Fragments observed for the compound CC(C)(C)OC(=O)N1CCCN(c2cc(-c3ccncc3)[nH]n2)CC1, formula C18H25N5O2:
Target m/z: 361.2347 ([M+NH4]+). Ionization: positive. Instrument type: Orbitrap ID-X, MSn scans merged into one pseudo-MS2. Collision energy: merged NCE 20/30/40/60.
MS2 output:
strong (>30%): 58.0650 [C3H8N+] 168.1131 249.1710 [C13H21N4O+]
medium (5-30%): 44.0495 [C2H6N+] 55.0290 81.0332 [C5H5O+] 94.0649 [C6H8N+] 96.0806 [C6H10N+] 97.0759 [C5H9N2+] 98.0711 361.2345
weak (<5%): 42.0338 [C2H4N+] 80.0493 [C5H6N+] 82.0650 [C5H8N+]
